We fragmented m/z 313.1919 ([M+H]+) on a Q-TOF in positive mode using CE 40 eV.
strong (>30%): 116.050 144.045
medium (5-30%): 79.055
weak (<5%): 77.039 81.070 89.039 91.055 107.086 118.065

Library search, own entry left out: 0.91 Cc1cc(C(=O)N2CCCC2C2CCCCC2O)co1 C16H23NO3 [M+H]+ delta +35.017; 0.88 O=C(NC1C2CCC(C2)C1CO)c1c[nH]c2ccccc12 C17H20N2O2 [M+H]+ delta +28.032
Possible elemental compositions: C13H30Cl2N4 (-0.4 ppm), C10H26FN6O2P (+2.4 ppm), C19H24N2O2 (+2.7 ppm); 25 CHNOPSFCl formulas within 10 ppm
Identify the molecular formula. C19H24N2O2
Signature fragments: 77.039 = phenyl
Predicted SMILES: CCOC1CC(NC(=O)c2ccc3cc[nH]c3c2)C12CCCC2
